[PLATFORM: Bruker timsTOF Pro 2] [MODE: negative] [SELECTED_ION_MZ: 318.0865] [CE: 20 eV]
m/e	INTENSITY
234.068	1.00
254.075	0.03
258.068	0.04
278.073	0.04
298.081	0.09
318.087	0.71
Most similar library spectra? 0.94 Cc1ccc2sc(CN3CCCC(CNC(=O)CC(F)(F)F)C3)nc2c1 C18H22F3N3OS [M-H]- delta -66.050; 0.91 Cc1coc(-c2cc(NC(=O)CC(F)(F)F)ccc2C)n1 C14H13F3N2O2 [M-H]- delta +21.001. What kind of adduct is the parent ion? [M-H]-. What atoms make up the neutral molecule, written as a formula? C16H12F3N3O. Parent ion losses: FH (hydrogen fluoride) to 298.081. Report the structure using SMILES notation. O=C(CC(F)(F)F)Nc1ccc(-n2ncc3ccccc32)cc1. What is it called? 3,3,3-trifluoro-N-[4-(1H-indazol-1-yl)phenyl]propanamide.
